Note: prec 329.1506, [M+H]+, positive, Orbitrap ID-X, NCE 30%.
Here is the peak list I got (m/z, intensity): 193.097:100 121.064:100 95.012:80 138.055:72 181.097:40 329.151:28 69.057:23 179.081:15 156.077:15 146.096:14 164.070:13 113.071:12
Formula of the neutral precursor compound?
C18H20N2O4
Formula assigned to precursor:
C18H21N2O4+
List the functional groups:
amide, benzene ring, piperazine, furan
Which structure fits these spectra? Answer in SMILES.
Cc1ccccc1OCC(=O)N1CCN(C(=O)c2ccco2)CC1
